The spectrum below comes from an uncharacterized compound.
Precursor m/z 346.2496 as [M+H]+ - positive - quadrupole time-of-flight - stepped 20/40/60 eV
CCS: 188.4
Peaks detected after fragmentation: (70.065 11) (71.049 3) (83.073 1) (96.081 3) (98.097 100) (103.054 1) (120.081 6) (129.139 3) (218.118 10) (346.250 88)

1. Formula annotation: C20H31N3O2
2. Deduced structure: CN1CCC(N(C)CC(NC(=O)C2CCCO2)c2ccccc2)CC1
